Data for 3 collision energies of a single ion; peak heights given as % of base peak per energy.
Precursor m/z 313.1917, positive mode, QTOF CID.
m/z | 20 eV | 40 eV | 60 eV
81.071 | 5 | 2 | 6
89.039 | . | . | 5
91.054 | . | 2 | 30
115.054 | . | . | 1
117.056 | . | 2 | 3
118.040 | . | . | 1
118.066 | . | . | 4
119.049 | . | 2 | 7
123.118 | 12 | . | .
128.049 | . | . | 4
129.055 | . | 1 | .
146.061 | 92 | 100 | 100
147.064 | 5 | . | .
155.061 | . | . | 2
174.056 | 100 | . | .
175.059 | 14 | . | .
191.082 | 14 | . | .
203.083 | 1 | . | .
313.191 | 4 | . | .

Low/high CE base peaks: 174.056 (C10H8NO2+) / 146.061 (C9H8NO+).
ADDUCT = [M+H-H2O]+
FRAGMENTS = 191.082 C10H11N2O2+; 174.056 C10H8NO2+; 146.061 C9H8NO+; 123.118 C9H15+; 91.054 C7H7+
FORMULA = C19H26N2O3
SMILES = C(NC(=O)CN1Cc2ccccc2C1=O)C(C)(O)C1CCCCC1
